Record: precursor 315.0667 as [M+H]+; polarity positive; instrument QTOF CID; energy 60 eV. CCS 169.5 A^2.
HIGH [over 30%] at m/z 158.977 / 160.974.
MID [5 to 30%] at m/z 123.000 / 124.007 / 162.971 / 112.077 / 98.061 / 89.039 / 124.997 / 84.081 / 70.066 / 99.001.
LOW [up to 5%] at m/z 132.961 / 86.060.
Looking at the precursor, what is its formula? C14H17Cl2N2O2+. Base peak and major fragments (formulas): 158.977 C7H5Cl2+, 124.007 C7H5Cl+, 123.000 C7H4Cl+. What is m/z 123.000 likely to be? C7H4Cl+. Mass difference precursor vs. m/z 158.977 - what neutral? C7H12N2O2. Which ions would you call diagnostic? 84.081 = tetrahydropyridinium (piperidine type). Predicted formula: C14H16Cl2N2O2. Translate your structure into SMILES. CN1CC(NC(=O)Cc2cc(Cl)ccc2Cl)CCC1=O.
